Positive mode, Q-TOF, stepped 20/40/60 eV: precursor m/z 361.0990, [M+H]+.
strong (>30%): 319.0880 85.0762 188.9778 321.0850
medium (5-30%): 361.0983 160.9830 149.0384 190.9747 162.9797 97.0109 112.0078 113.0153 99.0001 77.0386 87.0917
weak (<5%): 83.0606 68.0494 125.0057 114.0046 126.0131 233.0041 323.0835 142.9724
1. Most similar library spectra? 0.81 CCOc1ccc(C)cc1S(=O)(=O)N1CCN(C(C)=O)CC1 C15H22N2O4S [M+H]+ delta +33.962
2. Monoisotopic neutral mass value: 360.0911
3. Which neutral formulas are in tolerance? C15H21ClN2O4S (+1.9 ppm), C11H19F6O4P (-2.2 ppm), C10H18F6N2O3S (-7.0 ppm), C10H19ClF2N6O2S (-8.2 ppm), C13H20F3O6P (-9.0 ppm); 127 CHNOPSFCl formulas within 10 ppm
4. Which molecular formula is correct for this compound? C15H21ClN2O4S
5. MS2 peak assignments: 319.0880 C13H20ClN2O3S+; 188.9778 C7H6ClO2S+; 160.9830 C6H6ClOS+; 113.0153 C6H6Cl+; 87.0917 C4H11N2+; 85.0762 C4H9N2+; 83.0606 C4H7N2+; 77.0386 C6H5+
6. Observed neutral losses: C2H2O (ketene) to 319.0880
7. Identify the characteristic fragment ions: 77.0386 = phenyl
8. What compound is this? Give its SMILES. CCOc1cc(C)c(Cl)cc1S(=O)(=O)N1CCN(C(C)=O)CC1
